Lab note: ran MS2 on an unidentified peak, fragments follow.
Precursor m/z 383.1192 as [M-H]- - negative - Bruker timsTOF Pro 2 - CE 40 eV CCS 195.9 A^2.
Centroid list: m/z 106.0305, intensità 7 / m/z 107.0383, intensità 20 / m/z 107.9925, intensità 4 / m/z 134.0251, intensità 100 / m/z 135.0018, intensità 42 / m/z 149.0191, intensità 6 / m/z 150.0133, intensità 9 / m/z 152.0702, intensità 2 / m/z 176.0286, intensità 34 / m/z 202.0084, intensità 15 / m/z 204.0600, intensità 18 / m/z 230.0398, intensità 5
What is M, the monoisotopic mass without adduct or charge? 384.1256. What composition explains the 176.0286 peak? C8H6N3S-. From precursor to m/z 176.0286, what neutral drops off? C11H13NO3. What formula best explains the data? C19H20N4O3S. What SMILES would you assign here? COCOc1ccc(NC(=O)C2CCCN2c2ncnc3sccc23)cc1.
